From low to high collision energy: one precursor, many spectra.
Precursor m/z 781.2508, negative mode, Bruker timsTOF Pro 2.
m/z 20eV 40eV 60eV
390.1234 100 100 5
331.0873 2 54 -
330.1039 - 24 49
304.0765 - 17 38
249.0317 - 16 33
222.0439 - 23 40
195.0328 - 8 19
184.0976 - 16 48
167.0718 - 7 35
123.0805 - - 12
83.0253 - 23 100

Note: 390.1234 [C19H21ClN3O4-] is the top peak at low CE, replaced by 83.0253 [C3H3N2O-] once the energy is high.
What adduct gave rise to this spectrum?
[2M-H]-
For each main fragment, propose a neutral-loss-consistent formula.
390.1234 C19H21ClN3O4-; 222.0439 C10H9ClN3O-; 195.0328 C9H8ClN2O-; 184.0976 C9H14NO3-; 167.0718 C9H11O3-; 123.0805 C8H11O-; 83.0253 C3H3N2O-
Which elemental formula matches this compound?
C19H22ClN3O4
Suggested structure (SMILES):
C1CC(CC(=O)NC(c2ccc(Cl)cc2)c2noc(C)n2)CCC1C(=O)O
